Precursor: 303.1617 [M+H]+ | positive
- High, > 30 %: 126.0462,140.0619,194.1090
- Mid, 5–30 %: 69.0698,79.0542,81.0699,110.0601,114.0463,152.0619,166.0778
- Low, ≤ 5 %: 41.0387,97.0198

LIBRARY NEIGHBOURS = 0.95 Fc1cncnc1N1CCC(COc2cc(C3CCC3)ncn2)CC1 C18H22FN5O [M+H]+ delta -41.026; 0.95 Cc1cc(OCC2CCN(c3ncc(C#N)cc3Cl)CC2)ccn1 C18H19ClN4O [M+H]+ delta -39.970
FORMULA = C16H19FN4O
SMILES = Cc1cnccc1OCC1CCN(c2ncncc2F)CC1
INSTRUMENT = Orbitrap ID-X
COLLISION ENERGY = 60% (normalized)
